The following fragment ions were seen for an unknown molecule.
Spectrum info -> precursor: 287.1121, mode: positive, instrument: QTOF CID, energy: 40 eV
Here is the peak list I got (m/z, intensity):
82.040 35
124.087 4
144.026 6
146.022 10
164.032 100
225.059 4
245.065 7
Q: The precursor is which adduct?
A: [M+H]+
Q: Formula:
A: C12H13F3N4O
Q: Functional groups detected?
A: pyridine, trifluoromethyl
Q: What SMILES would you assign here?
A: CC(C)n1ncnc1Cn1cc(C(F)(F)F)ccc1=O
